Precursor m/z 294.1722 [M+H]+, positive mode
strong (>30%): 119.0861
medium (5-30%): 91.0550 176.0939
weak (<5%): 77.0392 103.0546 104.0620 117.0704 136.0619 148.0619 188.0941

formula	C17H19N5
fragments	188.0941 C9H10N5+, 176.0939 C8H10N5+, 119.0861 C9H11+, 117.0704 C9H9+, 104.0620 C8H8+, 91.0550 C7H7+
smiles	Cc1ccc(CNc2ncnc3c2ncn3C2CC2)c(C)c1
instrument	Bruker timsTOF Pro 2
collision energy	40 eV
ccs	169.8
